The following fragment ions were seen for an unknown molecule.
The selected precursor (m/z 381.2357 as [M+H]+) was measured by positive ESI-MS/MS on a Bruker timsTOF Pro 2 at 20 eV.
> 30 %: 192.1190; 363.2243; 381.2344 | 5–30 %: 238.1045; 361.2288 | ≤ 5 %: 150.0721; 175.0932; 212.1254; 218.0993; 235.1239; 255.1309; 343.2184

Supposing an [M+H]+ ion, M works out to 381.2357 - 1.0073 = 380.2284 Da.
Tolerance 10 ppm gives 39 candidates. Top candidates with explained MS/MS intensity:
C18H31F3N2O3 -0.7 ppm, 95%
C21H30F2N2O2 +2.3 ppm, 98%
C21H33FN2OS -3.5 ppm, 94%
C14H27F3N8O +6.4 ppm, 94%
Fragment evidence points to C21H30F2N2O2; deviation +2.3 ppm, 7 rings plus double bonds.
Proposed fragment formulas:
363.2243 C21H29F2N2O+, loss of water (H2O)
361.2288 C21H30FN2O2+, loss of hydrogen fluoride (FH)
238.1045 C13H14F2NO+, loss of C8H17NO
235.1239 C13H16FN2O+, loss of C8H15FO
212.1254 C12H16F2N+, loss of C9H15NO2
Assigned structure CCC1(O)CCC(NC(=O)N2CCC(C(F)c3ccccc3F)CC2)CC1; molecular formula C21H30F2N2O2.
